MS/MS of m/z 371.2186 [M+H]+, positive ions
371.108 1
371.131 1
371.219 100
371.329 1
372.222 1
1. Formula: C19H26N6O2
2. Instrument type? Orbitrap ID-X
3. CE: NCE 20
